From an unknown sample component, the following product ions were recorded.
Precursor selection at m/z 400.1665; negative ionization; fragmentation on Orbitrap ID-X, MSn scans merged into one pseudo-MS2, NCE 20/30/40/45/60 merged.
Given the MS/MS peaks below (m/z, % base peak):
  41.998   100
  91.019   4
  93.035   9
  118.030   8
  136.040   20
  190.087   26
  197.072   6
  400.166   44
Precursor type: [M-H]-. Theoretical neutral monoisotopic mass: 401.1739. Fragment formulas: 190.087 C11H12NO2-; 136.040 C7H6NO2-; 118.030 C7H4NO-; 93.035 C6H5O-; 41.998 CNO-. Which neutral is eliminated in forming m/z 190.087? C13H10N2O. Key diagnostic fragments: 41.998 = cyanate. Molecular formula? C24H23N3O3. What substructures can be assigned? amide, benzene ring, pyridine. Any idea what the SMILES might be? O=C(Nc1ccc(CNC(=O)c2ccccc2OCC2CC2)cc1)c1ccncc1.
